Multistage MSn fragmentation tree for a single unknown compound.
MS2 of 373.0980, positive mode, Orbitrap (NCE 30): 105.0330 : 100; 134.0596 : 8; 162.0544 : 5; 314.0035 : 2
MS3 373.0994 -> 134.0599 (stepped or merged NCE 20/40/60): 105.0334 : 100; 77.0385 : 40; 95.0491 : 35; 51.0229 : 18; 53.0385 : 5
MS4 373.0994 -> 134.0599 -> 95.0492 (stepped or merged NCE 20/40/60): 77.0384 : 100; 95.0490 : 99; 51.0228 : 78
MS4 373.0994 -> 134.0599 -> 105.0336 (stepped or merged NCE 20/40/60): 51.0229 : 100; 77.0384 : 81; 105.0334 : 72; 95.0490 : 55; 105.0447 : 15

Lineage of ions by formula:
C19H15F2N2O4+ -(C11H7F2NO3)-> C8H8NO+ -(C2HN)-> C6H7O+
C19H15F2N2O4+ -(C11H7F2NO3)-> C8H8NO+ -(CH3N)-> C7H5O+
Question: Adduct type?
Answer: [M+H]+
Question: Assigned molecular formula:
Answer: C19H14F2N2O4
Question: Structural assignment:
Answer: O=C(CNC(=O)c1ccccc1)OCc1cc(-c2ccc(F)cc2F)on1
